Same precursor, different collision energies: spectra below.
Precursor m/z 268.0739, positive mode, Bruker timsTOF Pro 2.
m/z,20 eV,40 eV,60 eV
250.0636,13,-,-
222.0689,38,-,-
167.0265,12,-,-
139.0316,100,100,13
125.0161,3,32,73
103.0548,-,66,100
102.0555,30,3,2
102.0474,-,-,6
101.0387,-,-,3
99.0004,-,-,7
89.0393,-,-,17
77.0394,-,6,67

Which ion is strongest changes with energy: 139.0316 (C8H8Cl+) at the low end, 103.0548 (C8H7+) at the high end.
{"adduct": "[M+H]+", "fragments": "250.0636 C13H13ClNO2+, 222.0689 C12H13ClNO+, 167.0265 C9H8ClO+, 139.0316 C8H8Cl+, 125.0161 C7H6Cl+, 103.0548 C8H7+, 102.0555 C4H8NO2+, 89.0393 C7H5+", "formula": "C13H14ClNO3", "smiles": "c1ccc(Cl)c(CCC(=O)NC2(C(=O)O)CC2)c1"}
